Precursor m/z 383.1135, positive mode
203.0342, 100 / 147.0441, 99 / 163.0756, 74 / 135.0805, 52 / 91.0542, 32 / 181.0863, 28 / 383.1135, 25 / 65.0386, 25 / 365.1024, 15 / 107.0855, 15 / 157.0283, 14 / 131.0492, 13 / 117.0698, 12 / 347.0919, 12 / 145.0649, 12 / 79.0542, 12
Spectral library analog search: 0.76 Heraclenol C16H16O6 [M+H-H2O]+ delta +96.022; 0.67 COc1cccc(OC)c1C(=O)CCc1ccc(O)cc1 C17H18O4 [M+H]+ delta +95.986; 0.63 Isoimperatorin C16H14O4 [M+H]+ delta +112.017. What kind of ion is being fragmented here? [M+H]+. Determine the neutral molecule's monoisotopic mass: 382.1053. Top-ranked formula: C21H18O7. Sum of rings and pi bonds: 13. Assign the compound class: Coumarins and derivatives / Furanocoumarins. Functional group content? lactone; benzene ring; furan; epoxide. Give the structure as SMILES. CC1=CC(CC2(C)OC2COc2c3occc3cc3ccc(=O)oc23)OC1=O. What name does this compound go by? 2',3'-Epoxyindicolactone. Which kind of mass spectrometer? Orbitrap ID-X, MSn scans merged into one pseudo-MS2. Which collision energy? merged NCE 15/20/40/60.
